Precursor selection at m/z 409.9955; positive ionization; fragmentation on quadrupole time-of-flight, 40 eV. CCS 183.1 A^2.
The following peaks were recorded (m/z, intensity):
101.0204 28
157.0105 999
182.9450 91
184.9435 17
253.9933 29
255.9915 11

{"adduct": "[M+H]+", "neutral_mass": "408.9874", "fragments": "157.0105 C7H3F2O2+", "formula": "C16H10BrF2N3O3", "rdbe": "12", "smiles": "O=C(NCc1noc(-c2cccc(Br)c2)n1)c1c(O)cc(F)cc1F"}
